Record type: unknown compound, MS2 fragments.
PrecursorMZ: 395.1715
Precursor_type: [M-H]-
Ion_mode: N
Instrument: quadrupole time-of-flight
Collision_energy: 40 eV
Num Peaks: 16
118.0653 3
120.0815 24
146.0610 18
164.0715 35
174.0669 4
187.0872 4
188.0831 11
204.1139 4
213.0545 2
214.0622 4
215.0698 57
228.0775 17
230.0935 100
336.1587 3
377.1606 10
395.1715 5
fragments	230.0935 C12H12N3O2-; 164.0715 C9H10NO2-; 120.0815 C8H10N-
formula	C21H24N4O4
rdbe	12
groups	carboxylic acid; amide; benzene ring; pyridine; pyrazole
name	3-[3-(3-{1,4,6-trimethyl-3-oxo-1H,2H,3H-pyrazolo[3,4-b]pyridin-5-yl}propanamido)phenyl]propanoic acid
smiles	Cc1nc2c(c(C)c1CCC(=O)Nc1cccc(CCC(=O)O)c1)c(=O)[nH]n2C
